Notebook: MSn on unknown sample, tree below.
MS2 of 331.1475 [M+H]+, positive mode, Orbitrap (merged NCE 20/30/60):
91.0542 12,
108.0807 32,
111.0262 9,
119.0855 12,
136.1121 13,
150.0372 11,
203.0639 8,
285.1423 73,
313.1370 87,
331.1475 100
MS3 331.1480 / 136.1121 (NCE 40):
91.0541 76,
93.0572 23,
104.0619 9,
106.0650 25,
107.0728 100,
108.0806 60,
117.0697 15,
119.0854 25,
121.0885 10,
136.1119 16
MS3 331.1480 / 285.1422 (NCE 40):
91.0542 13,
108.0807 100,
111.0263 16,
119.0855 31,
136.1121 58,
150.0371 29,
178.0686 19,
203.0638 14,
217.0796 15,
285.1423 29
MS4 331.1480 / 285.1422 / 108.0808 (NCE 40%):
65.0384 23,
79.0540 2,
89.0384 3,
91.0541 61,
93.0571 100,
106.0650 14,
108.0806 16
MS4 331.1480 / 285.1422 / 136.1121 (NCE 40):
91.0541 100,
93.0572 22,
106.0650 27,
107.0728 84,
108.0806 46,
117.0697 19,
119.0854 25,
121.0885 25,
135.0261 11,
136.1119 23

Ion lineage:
C18H23N2O2S+, minus CH2O2 gives C17H21N2S+, minus C10H11NS gives C7H10N+
Q: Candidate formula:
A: C18H22N2O2S
Q: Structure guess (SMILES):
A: CCCC1CC(C)(c2csc(Nc3ccc(C)cc3)n2)OC1=O
